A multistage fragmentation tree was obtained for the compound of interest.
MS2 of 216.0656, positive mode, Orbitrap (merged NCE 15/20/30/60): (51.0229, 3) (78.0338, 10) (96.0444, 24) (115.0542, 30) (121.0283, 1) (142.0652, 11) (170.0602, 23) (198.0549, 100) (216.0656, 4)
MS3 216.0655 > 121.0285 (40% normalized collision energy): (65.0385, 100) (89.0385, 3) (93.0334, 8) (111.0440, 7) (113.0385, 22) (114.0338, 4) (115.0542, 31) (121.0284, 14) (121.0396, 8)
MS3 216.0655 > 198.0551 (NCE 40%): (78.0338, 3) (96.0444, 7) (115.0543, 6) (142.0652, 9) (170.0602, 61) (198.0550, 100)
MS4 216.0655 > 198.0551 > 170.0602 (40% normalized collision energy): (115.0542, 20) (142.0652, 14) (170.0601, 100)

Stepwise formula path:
C12H10NO3+ -(C5H5NO)-> C7H5O2+
C12H10NO3+ -(H2O)-> C12H8NO2+ -(CO)-> C11H8NO+
{"adduct": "[M+H]+", "formula": "C12H9NO3", "smiles": "O=C(O)c1ccccc1Oc1ccccn1", "name": "2-(pyridin-2-yloxy)benzoic acid"}
